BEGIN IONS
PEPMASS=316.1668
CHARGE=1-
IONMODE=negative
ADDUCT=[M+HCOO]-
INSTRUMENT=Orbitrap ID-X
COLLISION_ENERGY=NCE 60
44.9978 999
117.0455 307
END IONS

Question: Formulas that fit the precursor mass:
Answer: C16H21N3O (+0.5 ppm), C8H23ClFN7 (-0.6 ppm), C13H22FN3O2 (-3.7 ppm)
Question: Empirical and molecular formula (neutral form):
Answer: C16H21N3O
Question: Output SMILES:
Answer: CC1(C)CCC(NC(=O)c2ccc3cncn3c2)CC1
Question: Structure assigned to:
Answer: N-(4,4-dimethylcyclohexyl)imidazo[1,5-a]pyridine-6-carboxamide
